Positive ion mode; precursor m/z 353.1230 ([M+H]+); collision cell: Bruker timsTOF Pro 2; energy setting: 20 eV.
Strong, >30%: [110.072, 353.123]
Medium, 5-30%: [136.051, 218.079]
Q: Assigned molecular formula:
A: C16H15F3N4O2
Q: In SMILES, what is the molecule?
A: c1(OC(F)(F)F)cccc(C2(NC(=O)Nc3ccnnc3C)CC2)c1
